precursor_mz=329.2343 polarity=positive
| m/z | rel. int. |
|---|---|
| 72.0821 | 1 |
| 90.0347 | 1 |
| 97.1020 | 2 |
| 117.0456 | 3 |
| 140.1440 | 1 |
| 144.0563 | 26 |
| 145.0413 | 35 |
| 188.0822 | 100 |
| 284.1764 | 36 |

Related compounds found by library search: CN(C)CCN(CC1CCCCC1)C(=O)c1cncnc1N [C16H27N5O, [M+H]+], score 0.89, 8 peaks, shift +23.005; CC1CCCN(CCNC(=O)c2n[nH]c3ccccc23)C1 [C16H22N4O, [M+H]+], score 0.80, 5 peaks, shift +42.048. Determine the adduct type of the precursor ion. [M+H]+. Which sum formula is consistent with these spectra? C19H28N4O. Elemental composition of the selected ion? C19H29N4O+. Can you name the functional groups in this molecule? amide; tertiary amine; benzene ring; pyrazole. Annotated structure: CN(C)CCN(CC1CCCCC1)C(=O)c1cccc2cn[nH]c12. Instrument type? Bruker timsTOF Pro 2. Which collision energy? 40 eV. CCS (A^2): 183.1.
